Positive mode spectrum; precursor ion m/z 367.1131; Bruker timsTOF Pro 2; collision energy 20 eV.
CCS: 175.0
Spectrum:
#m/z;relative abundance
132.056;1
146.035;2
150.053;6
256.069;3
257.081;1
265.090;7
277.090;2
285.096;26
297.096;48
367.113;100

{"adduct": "[M+H]+", "neutral_mass": "366.1052", "precursor_ion": "C15H14F3N6O2+", "fragments": "297.096 C13H12F3N4O+; 285.096 C12H12F3N4O+; 265.090 C12H11F2N4O+; 150.053 C6H7F3N+", "formula": "C15H13F3N6O2", "rdbe": "11", "groups": "tertiary amine, pyridine, pyrrolidine, trifluoromethyl", "name": "2-(5-{1-[(1,2,5-oxadiazol-3-yl)methyl]-3-(trifluoromethyl)pyrrolidin-3-yl}-1,2,4-oxadiazol-3-yl)pyridine", "smiles": "C1(c2nc(-c3ccccn3)no2)(C(F)(F)F)CCN(Cc2cnon2)C1"}
